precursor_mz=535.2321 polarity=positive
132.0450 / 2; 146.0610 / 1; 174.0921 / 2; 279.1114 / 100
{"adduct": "[2M+Na]+", "formula": "C15H16N2O2", "fragments": "279.1114 C15H16N2NaO2+", "rdbe": "9", "smiles": "c1c(C(=O)N2c3ccccc3CCC2C)noc1C", "name": "2-methyl-1-(5-methyl-1,2-oxazole-3-carbonyl)-1,2,3,4-tetrahydroquinoline", "instrument": "Bruker timsTOF Pro 2", "collision_energy": "stepped 20/40/60 eV", "ccs": "235.6"}
